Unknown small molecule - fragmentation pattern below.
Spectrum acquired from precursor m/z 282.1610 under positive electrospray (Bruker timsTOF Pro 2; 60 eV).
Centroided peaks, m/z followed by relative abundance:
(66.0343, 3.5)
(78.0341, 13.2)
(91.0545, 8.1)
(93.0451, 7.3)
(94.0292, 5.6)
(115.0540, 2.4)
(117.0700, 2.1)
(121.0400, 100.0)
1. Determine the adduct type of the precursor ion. [M+H]+
2. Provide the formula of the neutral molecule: C17H19N3O
3. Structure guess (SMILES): O=C(Nc1cccnc1)N1CCC(Cc2ccccc2)C1
